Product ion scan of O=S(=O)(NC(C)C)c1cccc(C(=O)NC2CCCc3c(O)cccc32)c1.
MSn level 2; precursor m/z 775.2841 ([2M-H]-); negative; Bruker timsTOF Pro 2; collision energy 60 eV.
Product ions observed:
145.0657 155 C10H9O-
198.0598 72 C9H12NO2S-
241.0657 539
387.1381 999 C20H23N2O4S-
CCS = 255.1
